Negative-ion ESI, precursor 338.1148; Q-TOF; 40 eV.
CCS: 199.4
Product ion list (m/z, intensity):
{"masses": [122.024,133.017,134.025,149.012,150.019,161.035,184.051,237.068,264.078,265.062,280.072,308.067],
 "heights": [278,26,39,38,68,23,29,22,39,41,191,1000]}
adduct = [M-H]-
formula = C18H17N3O4
smiles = c1(OC)ccc(NC(=O)c2nn(-c3ccccc3)cc2O)cc1OC
